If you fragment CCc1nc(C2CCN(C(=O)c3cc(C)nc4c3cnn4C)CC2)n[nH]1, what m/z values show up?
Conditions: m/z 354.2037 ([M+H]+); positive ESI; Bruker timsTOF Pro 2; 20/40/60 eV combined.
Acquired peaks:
78.0343:2[C5H4N+] 92.0499:6[C6H6N+] 105.0454:4[C6H5N2+] 118.0405:3 118.0529:3[C7H6N2+] 119.0608:13[C7H7N2+] 120.0562:3[C6H6N3+] 146.0716:100[C8H8N3+] 174.0666:51[C9H8N3O+] 179.1295:3[C9H15N4+] 354.2041:96[C18H24N7O+]
